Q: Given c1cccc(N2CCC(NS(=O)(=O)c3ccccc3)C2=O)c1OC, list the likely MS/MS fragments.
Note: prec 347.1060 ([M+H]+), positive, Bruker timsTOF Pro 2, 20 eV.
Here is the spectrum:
(121.053 21) | (125.006 93) | (135.068 39) | (136.076 538) | (149.048 71) | (162.092 54) | (173.071 42) | (190.087 32) | (204.090 507) | (206.105 44) | (276.069 37) | (329.097 29) | (347.107 999)
CCS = 178.7
